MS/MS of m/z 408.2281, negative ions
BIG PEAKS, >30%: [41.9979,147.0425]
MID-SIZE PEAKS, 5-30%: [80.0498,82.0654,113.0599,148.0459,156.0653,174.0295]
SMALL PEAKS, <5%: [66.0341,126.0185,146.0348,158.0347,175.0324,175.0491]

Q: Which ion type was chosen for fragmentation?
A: [M-H]-
Q: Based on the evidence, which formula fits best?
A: C24H31N3O3
Q: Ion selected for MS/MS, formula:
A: C24H30N3O3-
Q: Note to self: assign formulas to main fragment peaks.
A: 156.0653 C7H10NO3-; 113.0599 C6H9O2-; 82.0654 C5H8N-; 80.0498 C5H6N-; 41.9979 CNO-
Q: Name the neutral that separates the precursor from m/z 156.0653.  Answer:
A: C17H20N2
Q: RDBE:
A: 11
Q: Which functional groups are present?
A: carboxylic acid, tertiary amine, urea, benzene ring, piperazine
Q: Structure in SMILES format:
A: CCC(C)C(NC(=O)N1CCN(C(c2ccccc2)c2ccccc2)CC1)C(=O)O
Q: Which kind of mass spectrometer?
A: Orbitrap ID-X
Q: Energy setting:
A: 60% (normalized)
